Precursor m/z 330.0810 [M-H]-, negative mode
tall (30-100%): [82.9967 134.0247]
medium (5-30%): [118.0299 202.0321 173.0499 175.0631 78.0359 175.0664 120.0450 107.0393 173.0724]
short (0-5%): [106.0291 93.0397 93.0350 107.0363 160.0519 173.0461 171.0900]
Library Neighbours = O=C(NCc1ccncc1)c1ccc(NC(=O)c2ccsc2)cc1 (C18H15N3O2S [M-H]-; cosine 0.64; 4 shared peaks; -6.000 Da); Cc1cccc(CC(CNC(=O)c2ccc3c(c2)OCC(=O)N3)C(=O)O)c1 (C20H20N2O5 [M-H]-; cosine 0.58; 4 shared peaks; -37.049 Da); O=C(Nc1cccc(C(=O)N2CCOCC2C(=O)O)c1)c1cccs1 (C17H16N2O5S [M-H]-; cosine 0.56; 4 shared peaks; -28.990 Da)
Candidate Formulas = C17H17NO4S (+1.4 ppm), C21H9N5 (+7.5 ppm), C10H18FNO10 (-9.7 ppm); 67 CHNOPSFCl formulas within 10 ppm
Formula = C17H17NO4S
Fragments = 202.0321 C11H8NOS-, 118.0299 C7H4NO-, 82.9967 C4H3S-
Smiles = COc1ccc(N(Cc2cccs2)C(=O)C2CC2C(=O)O)cc1
Instrument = Bruker timsTOF Pro 2
Collision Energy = 60 eV
Ccs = 181.1
